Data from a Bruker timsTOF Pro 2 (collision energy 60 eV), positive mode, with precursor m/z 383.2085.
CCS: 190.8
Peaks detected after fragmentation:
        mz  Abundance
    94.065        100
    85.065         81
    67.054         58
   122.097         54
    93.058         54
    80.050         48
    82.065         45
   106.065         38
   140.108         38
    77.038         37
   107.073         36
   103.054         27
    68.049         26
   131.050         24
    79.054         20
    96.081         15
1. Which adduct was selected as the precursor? [M+H]+
2. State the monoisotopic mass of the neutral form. 382.2005
3. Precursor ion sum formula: C21H27N4O3+
4. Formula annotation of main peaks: 94.065 C6H8N+; 85.065 C5H9O+; 67.054 C5H7+
5. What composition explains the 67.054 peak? C5H7+
6. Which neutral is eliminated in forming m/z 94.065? C15H19N3O3
7. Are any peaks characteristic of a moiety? 77.038 = phenyl
8. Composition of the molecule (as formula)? C21H26N4O3
9. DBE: 11
10. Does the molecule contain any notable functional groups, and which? urea; benzene ring; alkyne
11. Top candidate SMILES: C#CCN(CC1CCCO1)C(=O)NCCc1ccc(-c2nc(CC)no2)cc1
12. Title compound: 1-{2-[4-(3-ethyl-1,2,4-oxadiazol-5-yl)phenyl]ethyl}-3-[(oxolan-2-yl)methyl]-3-(prop-2-yn-1-yl)urea
